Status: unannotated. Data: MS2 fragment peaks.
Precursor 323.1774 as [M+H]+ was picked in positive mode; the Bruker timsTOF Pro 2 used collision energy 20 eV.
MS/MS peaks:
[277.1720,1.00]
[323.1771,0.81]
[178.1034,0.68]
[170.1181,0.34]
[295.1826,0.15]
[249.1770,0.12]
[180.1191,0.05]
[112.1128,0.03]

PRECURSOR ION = C17H24FN2O3+
NEUTRAL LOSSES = CH2O2 (formic acid (or H2O + CO)) to 277.1720
FORMULA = C17H23FN2O3
RDBE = 7
SMILES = CCCN(CC(=O)O)C1CCCN(c2cc(C)ccc2F)C1=O
